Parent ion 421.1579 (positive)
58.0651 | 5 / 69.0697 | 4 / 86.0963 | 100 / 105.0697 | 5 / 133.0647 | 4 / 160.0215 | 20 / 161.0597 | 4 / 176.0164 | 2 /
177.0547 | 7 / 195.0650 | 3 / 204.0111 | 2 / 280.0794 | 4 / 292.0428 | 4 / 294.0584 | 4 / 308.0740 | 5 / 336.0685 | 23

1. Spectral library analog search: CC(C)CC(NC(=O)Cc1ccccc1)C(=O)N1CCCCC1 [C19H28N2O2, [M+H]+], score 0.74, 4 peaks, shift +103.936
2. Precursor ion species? [M+H]+
3. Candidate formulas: C24H24N2O3S (-0.3 ppm), C22H29O4PS (-4.3 ppm), C23H29ClO3S (-4.7 ppm), C14H25ClF4N6S (+4.8 ppm), C18H29ClN2O5S (+4.9 ppm); 96 CHNOPSFCl formulas within 5 ppm
4. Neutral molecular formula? C24H24N2O3S
5. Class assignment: Benzopyrans / 1-benzopyrans
6. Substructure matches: phenol; tertiary amine; benzene ring; piperidine; thiazole
7. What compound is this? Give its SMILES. CCc1cc2c(=O)c(-c3nc4ccccc4s3)coc2c(CN2CCCCC2)c1O
8. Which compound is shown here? SZL P1-41
9. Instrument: Orbitrap ID-X
10. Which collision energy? NCE 60%
